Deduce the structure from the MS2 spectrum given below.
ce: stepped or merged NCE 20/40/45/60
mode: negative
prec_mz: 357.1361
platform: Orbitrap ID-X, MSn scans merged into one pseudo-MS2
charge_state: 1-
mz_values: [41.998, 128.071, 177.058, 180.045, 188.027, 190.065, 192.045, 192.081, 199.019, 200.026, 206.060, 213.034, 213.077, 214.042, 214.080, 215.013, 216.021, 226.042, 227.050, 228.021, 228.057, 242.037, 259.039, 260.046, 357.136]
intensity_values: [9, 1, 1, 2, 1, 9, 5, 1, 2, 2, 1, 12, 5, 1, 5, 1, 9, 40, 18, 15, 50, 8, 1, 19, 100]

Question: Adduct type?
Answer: [M-H]-
Question: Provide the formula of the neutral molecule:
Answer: C20H23ClN2O2
Question: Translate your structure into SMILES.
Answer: CC(C(=O)NC(CO)C(C)C)c1ccc2c(c1)[nH]c1ccc(Cl)cc12
